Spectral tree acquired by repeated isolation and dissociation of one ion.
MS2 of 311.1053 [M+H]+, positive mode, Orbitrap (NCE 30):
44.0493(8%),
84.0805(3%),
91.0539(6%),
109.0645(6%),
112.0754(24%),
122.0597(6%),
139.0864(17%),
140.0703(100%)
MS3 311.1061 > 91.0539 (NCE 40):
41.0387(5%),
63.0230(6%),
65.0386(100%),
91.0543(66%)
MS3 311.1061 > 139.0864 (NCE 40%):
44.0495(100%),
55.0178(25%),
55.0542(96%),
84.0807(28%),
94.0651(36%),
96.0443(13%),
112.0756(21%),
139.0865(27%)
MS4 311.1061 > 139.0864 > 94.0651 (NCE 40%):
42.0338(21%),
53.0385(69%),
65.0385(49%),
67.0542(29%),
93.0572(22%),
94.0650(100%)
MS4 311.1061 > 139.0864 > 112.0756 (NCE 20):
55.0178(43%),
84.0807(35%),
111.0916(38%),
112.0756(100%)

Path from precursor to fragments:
C14H19N2O4S+ -(C7H12N2O4S)-> C7H7+
C14H19N2O4S+ -(C7H8O3S)-> C7H11N2O+ -(CH3NO)-> C6H8N+
C14H19N2O4S+ -(C7H8O3S)-> C7H11N2O+ -(CHN)-> C6H10NO+
Q: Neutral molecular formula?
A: C14H18N2O4S
Q: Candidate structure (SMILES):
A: Cc1ccccc1S(=O)(=O)NC(=O)C1CCN(C)C(=O)C1
